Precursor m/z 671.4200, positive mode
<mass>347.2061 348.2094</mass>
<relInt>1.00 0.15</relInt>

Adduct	[2M+Na]+
Neutral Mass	324.2161
Formula	C16H28N4O3
Instrument	Bruker timsTOF Pro 2
Collision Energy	20 eV
Ccs	258.0
